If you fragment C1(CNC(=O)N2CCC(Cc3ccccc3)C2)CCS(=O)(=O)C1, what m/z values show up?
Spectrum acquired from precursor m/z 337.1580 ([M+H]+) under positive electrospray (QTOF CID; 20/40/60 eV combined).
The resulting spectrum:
> 30 %:
188.108, 145.102, 337.159, 91.055, 117.071
5–30 %:
143.086, 115.056, 128.063, 105.071, 130.079, 162.129
≤ 5 %:
160.113, 103.055
